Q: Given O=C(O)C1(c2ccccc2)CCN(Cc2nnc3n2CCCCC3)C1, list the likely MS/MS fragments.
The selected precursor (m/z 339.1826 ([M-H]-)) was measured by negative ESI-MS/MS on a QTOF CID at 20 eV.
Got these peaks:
+++ (> 30 %): 177.1150 [C9H13N4-], 117.0712 [C9H9-]
++ (5–30 %): 295.1927 [C18H23N4-]
+ (≤ 5 %): 339.1807 [C19H23N4O2-], 150.1040 [C8H12N3-]
CCS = 194.6
